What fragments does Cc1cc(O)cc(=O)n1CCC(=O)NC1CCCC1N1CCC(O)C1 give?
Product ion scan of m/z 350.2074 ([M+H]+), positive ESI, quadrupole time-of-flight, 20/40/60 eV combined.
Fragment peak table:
67.0553/0.04 72.0454/0.18 84.0817/0.45 126.0553/0.13 138.0920/1.00 154.1234/0.05 225.1606/1.00 350.2082/0.98
